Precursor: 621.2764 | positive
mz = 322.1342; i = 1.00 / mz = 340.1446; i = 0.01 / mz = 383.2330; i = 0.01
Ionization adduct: [2M+Na]+
What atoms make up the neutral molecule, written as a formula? C17H18FN3O
Which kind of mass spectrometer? Bruker timsTOF Pro 2
Collision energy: 40 eV
CCS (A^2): 250.1
